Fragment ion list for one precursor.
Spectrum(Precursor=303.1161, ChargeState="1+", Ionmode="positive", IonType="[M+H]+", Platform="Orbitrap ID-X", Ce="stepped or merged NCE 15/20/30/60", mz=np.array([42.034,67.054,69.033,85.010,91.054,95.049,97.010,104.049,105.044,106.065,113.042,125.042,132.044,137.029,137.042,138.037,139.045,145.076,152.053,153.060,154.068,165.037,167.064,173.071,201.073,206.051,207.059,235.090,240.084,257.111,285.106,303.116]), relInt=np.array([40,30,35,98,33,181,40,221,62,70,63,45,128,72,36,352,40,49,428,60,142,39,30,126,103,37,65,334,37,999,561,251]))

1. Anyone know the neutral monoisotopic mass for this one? 302.1089
2. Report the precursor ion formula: C16H19N2O2S+
3. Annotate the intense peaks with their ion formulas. 285.106 C16H17N2OS+, 257.111 C15H17N2S+, 152.053 C8H10NS+
4. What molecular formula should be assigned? C16H18N2O2S
5. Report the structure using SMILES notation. c1(C(O)C(=O)NN=C(C)c2ccc(CC)s2)ccccc1
